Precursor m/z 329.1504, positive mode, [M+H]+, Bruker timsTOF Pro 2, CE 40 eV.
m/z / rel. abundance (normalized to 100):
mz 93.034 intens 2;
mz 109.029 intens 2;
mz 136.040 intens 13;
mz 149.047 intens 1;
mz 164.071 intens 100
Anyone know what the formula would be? C18H20N2O4. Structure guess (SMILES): COc1ccc(C)cc1NC(=O)CNc1cccc2c1OCCO2.
